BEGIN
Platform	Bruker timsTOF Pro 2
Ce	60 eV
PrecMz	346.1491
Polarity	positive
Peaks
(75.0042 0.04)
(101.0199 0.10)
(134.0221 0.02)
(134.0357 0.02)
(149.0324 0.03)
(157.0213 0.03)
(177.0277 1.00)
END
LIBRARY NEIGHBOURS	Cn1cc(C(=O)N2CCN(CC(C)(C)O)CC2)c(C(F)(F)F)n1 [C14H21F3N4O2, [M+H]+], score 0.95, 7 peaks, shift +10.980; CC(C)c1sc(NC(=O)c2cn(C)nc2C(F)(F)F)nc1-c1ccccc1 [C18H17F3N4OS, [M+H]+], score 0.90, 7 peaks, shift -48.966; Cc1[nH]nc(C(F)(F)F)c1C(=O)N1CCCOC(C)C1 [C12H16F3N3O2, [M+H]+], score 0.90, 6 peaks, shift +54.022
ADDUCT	[M+H]+
CANDIDATE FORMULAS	C10H24ClN5O6 (+0.9 ppm), C14H18F3N5O2 (+1.6 ppm), C14H21F2N5OS (-4.8 ppm), C13H20FN5O5 (-8.8 ppm); 56 CHNOPSFCl formulas within 10 ppm
FORMULA	C14H18F3N5O2
FRAGMENTS	177.0277 C6H4F3N2O+, 157.0213 C6H3F2N2O+, 149.0324 C5H4F3N2+
SMILES	Cn1cc(C(=O)N2CCCC(N3CCNC3=O)C2)c(C(F)(F)F)n1
